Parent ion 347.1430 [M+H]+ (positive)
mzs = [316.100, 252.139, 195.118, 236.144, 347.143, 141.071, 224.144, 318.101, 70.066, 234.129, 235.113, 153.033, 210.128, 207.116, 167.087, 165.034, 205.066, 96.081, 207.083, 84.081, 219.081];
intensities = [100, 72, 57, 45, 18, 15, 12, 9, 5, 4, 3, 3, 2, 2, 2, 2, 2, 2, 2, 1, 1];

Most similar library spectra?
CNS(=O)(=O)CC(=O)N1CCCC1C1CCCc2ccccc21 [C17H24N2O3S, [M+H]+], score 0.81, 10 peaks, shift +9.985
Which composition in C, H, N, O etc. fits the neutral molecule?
C18H22N2O3S
Which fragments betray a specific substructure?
70.066 = pyrrolinium (proline/pyrrolidine immonium)
Putative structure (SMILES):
CNS(=O)(=O)CC(=O)N1CCCC1Cc1ccc2ccccc2c1
Instrument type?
Bruker timsTOF Pro 2
Energy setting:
20 eV
CCS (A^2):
173.3
